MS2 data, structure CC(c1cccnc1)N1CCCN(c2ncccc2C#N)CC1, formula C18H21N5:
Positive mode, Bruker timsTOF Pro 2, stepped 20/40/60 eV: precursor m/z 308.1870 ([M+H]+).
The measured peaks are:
78.0346	17	C5H4N+
106.0655	100	C7H8N+
108.0811	34	C7H10N+
132.0560	18	C7H6N3+
160.0872	14	C9H10N3+
201.1137	14	C11H13N4+
203.1295	37	C11H15N4+
308.1873	21	C18H22N5+
